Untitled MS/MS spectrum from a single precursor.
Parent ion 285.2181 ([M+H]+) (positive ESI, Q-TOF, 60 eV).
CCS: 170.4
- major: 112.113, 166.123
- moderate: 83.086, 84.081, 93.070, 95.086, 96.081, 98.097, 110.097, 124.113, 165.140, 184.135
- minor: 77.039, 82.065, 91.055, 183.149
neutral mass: 284.2100
precursor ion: C15H29N2O3+
fragments: 166.123 C10H16NO+, 165.140 C10H17N2+, 112.113 C7H14N+, 98.097 C6H12N+, 96.081 C6H10N+, 95.086 C7H11+, 93.070 C7H9+, 84.081 C5H10N+
diagnostic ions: 84.081 = tetrahydropyridinium (piperidine type)
formula: C15H28N2O3
rdbe: 3
groups: amide; primary amine; piperidine
name: 1-[2-(aminomethyl)-3-methylpiperidin-1-yl]-3-(oxan-4-yloxy)propan-1-one
smiles: CC1CCCN(C(=O)CCOC2CCOCC2)C1CN
